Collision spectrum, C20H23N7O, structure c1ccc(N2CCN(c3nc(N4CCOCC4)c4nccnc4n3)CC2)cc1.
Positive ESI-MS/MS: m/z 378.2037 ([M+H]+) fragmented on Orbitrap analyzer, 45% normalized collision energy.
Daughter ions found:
104.0494 3
146.0963 7
174.0775 8
188.0932 4
215.1040 4
259.1299 100
285.1458 18
378.2034 10
